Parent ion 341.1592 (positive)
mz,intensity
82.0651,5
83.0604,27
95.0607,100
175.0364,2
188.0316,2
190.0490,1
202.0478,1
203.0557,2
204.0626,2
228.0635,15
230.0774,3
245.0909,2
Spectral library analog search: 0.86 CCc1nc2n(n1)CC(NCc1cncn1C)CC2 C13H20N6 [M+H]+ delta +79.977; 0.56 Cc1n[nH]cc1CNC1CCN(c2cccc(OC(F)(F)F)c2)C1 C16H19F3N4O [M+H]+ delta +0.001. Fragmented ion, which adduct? [M+H]+. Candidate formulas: C15H26F2O4S (-0.2 ppm), C13H21ClN8O (-2.2 ppm), C16H19F3N4O (+2.4 ppm), C13H20N6O5 (+7.1 ppm); 49 CHNOPSFCl formulas within 10 ppm. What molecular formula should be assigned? C16H19F3N4O. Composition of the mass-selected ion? C16H20F3N4O+. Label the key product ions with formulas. 228.0635 C11H9F3NO+, 95.0607 C5H7N2+, 83.0604 C4H7N2+, 82.0651 C5H8N+. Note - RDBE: 8. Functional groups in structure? secondary amine; aniline nitrogen; benzene ring; pyrrolidine; pyrazole; trifluoromethyl. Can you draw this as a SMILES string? Cn1nccc1CNC1CCN(c2cccc(OC(F)(F)F)c2)C1. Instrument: Bruker timsTOF Pro 2. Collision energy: 40 eV. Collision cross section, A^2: 166.0.
